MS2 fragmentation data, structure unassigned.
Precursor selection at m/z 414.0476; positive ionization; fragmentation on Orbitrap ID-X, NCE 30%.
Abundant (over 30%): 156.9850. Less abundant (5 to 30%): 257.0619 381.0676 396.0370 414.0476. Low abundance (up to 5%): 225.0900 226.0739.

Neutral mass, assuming [M+H]+: 414.0476 - 1.0073 = 413.0403 Da.
Accurate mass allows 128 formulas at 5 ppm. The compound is C20H13ClFN3O2S (+0.5 ppm, 15 rings plus double bonds).
Candidate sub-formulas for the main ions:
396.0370 C20H12ClFN3OS+, loss of water (H2O)
381.0676 C20H13ClFN3O2+, loss of HS
156.9850 C7H3ClFO+, loss of C13H11N3OS
Structural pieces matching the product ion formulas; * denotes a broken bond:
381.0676 *c1cc(NC(=O)c2c(F)cccc2Cl)ccc1N(C)C(=O)c1cccnc1*
156.9850 *C(=O)c1c(F)cccc1Cl
Compound: 2-chloro-6-fluoro-N-(6-methyl-5-oxo-5,6-dihydropyrido[2,3-b][1,5]benzothiazepin-9-yl)benzamide. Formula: C20H13ClFN3O2S. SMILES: CN1C(=O)c2cccnc2Sc2cc(NC(=O)c3c(F)cccc3Cl)ccc21.
